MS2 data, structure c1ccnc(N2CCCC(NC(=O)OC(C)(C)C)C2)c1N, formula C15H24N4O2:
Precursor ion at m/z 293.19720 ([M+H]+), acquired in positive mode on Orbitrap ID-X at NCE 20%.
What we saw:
+++ [over 30%] | 193.14468 237.13466
++ [5 to 30%] | 176.11820 293.19729
